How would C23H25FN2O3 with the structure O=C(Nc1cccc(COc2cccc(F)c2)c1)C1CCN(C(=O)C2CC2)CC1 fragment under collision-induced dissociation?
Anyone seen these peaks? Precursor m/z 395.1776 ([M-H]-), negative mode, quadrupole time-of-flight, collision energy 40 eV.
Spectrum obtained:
abundant (>30%): m/z 284.153,216.083,111.026
less abundant (5-30%): m/z 105.059,178.088,132.046,395.180,84.046,242.062
low abundance (<5%): m/z 196.077,150.091,152.108
